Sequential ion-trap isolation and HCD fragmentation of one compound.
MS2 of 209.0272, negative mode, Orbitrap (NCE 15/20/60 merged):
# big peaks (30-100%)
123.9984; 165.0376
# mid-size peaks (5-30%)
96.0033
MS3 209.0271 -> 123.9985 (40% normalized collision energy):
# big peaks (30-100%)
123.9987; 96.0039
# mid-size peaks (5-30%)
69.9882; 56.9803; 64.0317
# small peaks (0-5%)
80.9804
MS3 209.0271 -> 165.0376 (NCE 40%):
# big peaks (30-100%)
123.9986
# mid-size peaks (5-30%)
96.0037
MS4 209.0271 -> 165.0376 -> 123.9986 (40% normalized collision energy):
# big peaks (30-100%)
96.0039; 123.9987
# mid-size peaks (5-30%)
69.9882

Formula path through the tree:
C10H9O3S- -(C4H5O2)-> C6H4OS-
C10H9O3S- -(CO2)-> C9H9OS- -(C3H5)-> C6H4OS-
1. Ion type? [M-H]-
2. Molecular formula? C10H10O3S
3. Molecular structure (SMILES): O1c2ccccc2SCC1CC(=O)O
